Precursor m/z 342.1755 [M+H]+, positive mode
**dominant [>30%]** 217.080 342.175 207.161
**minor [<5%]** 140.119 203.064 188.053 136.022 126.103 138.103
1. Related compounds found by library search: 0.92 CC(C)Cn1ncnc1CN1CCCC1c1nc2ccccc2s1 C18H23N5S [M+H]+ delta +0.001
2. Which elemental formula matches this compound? C18H23N5S
3. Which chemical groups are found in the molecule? tertiary amine; benzene ring; pyrrolidine; thiazole
4. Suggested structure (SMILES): CCCn1c(C)nnc1CN1CCCC1c1nc2ccccc2s1
5. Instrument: Bruker timsTOF Pro 2
6. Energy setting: 20 eV
7. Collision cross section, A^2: 182.2
